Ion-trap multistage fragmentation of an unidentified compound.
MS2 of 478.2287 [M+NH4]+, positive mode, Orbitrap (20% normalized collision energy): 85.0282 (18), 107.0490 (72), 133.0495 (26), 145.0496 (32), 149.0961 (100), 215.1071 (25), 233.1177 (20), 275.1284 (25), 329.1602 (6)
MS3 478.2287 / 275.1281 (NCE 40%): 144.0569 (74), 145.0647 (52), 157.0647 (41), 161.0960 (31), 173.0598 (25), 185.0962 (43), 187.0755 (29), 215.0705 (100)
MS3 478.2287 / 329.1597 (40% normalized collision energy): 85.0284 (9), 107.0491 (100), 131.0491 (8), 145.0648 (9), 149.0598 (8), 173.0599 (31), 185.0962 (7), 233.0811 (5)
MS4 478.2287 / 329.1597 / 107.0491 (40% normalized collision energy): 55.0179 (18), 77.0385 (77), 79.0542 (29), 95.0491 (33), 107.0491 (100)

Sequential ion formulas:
C21H36NO11+, minus C5H17NO7 gives C16H19O4+
C21H36NO11+, minus C5H11NO4 gives C16H25O7+, minus C9H18O6 gives C7H7O+
Formula	C21H32O11
Class	Fatty acyl glycosides
Np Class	Shikimates and Phenylpropanoids / Phenylethanoids (C6-C2)
Smiles	CC(CCc1ccc(O)cc1)OC1OC(COC2OC(CO)C(O)C2O)C(O)C(O)C1O
Name	6''-Arabinosylrhododendrin
Reported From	Betula platyphylla, Betula pendula
